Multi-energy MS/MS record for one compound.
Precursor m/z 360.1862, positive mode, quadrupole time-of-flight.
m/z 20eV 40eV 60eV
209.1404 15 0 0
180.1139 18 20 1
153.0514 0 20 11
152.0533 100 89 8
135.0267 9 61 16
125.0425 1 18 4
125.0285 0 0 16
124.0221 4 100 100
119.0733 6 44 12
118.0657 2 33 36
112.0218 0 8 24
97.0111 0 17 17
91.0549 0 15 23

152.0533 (C8H10NS+) dominates at low energy and 124.0221 (C6H6NS+) at high energy.
Determine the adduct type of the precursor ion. [M+H]+. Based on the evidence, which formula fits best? C18H25N5OS. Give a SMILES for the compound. O=C1CC(CNCc2cnc(C3CCC3)s2)C(c2cnn(C)c2)N1C.
